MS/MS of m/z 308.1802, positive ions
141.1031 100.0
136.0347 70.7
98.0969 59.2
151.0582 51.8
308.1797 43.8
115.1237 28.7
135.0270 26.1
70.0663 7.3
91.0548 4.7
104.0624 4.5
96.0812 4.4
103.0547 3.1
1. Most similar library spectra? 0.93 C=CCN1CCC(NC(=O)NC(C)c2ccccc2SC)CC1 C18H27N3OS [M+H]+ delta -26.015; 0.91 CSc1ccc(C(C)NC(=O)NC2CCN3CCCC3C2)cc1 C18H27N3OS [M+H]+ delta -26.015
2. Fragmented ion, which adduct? [M+H]+
3. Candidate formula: C16H25N3OS
4. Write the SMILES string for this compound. O=C(NC1CCN(C)CC1)NC(C)c1ccccc1SC
5. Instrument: Bruker timsTOF Pro 2
6. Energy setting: stepped 20/40/60 eV
7. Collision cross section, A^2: 173.0
